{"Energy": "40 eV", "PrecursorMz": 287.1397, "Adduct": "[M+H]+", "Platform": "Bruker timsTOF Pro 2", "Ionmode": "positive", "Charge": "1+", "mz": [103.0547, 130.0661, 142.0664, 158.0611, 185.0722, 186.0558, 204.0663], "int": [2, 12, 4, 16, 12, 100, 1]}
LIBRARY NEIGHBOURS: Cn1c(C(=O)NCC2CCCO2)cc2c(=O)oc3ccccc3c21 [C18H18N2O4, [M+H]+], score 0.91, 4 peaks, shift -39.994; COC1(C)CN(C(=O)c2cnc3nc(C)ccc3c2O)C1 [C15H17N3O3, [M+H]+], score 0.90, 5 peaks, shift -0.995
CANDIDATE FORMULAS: C16H18N2O3 (+2.4 ppm), C16H18F4 (-7.1 ppm), C12H24ClFO4 (-8.0 ppm), C16H21ClF2 (+8.5 ppm), C9H23FN4OS2 (+9.4 ppm); 30 CHNOPSFCl formulas within 10 ppm
FORMULA: C16H18N2O3
PRECURSOR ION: C16H19N2O3+
FRAGMENTS: 186.0558 C11H8NO2+, 185.0722 C11H9N2O+, 158.0611 C10H8NO+, 142.0664 C10H8N+, 130.0661 C9H8N+
SMILES: Cc1cccc2c(O)c(C(=O)NC3CCOCC3)cnc12
